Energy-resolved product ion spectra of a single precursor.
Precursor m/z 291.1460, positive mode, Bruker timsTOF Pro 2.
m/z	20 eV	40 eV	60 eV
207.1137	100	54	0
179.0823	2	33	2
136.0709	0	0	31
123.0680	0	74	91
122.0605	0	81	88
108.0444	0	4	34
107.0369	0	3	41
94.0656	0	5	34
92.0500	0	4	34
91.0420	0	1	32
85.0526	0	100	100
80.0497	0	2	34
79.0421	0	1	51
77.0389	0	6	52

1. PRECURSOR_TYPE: [M+H]+
2. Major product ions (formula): 207.1137 C11H15N2O2+, 179.0823 C9H11N2O2+, 122.0605 C7H8NO+, 108.0444 C6H6NO+, 94.0656 C6H8N+, 92.0500 C6H6N+, 91.0420 C6H5N+, 80.0497 C5H6N+
3. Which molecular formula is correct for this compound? C14H18N4O3
4. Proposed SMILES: COc1cccc(CN2CCOCC2c2nc(C)no2)n1
